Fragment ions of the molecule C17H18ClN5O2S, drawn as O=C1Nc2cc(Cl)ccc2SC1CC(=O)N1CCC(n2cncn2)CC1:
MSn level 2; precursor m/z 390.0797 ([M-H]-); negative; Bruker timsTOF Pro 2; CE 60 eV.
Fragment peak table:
abundant (30-100%): 157.984 [C6H5ClNS-], 167.968 [C7H3ClNS-]
less abundant (5-30%): 131.991 [C7H2NS-], 156.976 [C9HOS-]
low abundance (0-5%): 68.024 [C2H2N3-], 124.088 [C6H10N3-], 147.986 [C7H2NOS-], 183.963 [C7H3ClNOS-], 193.984 [C9H5ClNS-]
Collision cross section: 184.7
